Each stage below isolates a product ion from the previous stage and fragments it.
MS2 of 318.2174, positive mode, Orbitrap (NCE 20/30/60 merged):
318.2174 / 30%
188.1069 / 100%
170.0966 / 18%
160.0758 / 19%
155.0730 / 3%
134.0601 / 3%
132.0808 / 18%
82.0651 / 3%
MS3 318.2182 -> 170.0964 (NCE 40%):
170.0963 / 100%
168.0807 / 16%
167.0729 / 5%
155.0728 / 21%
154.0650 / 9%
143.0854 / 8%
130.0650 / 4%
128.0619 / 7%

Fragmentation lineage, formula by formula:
C18H28N3O2+ -(C6H16N2O2)-> C12H12N+
Q: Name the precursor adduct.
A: [M+H]+
Q: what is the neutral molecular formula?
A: C18H27N3O2
Q: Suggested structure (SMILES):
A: CN1CCOC(CNC(=O)c2ccccc2N2CCCCC2)C1
